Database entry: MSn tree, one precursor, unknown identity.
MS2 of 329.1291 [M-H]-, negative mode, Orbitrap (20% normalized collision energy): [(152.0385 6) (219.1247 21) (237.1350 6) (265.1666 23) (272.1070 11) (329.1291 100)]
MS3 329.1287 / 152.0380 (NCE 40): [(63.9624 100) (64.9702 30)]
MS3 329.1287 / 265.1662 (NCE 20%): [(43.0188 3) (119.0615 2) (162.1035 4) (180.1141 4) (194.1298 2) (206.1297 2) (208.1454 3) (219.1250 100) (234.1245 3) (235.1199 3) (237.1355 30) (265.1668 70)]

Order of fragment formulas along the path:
C13H21N4O4S-, minus C9H11N3O gives C4H10NO3S-
formula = C13H22N4O4S
smiles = CCOCCNS(=O)(=O)c1cccc(N(C)CC(=O)NC)n1
